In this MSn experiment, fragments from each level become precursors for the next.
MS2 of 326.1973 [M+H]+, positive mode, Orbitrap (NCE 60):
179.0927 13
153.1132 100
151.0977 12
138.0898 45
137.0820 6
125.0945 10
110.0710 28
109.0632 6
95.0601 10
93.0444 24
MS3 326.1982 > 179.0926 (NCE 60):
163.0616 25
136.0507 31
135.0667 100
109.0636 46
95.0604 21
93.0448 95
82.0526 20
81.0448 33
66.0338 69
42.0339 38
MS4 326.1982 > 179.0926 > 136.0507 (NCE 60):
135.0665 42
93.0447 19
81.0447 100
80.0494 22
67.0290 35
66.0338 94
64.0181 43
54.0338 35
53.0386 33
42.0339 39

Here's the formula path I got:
C18H24N5O+ -(C10H13N)-> C8H11N4O+ -(C2H5N)-> C6H6N3O+
{"formula": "C18H23N5O", "smiles": "Cc1cc(NC(=O)NC2Cc3ccccc3C2C)c(N(C)C)nn1"}
